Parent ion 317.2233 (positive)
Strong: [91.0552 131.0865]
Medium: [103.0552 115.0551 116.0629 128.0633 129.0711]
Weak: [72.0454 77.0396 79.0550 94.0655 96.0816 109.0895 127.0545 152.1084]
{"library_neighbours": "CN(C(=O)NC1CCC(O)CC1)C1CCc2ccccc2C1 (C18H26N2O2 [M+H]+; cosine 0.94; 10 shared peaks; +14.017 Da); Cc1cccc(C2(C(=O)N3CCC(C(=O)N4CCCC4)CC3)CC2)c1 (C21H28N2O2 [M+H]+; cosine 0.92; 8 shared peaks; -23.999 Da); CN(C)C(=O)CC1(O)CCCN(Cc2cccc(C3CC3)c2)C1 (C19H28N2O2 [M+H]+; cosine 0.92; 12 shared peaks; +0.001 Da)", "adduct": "[M+H]+", "neutral_mass": "316.2151", "candidate_formulas": "C16H29FN2O3 (-0.6 ppm), C17H33O3P (-2.2 ppm), C19H28N2O2 (+3.0 ppm), C16H32N2O2S (-7.7 ppm), C14H26F2N6 (-8.5 ppm); 13 CHNOPSFCl formulas within 10 ppm", "formula": "C19H28N2O2", "precursor_ion": "C19H29N2O2+", "smiles": "CN(C)C(=O)CC1(O)CCCN(CCC=Cc2ccccc2)C1", "instrument": "Bruker timsTOF Pro 2", "collision_energy": "60 eV", "ccs": "180.2"}
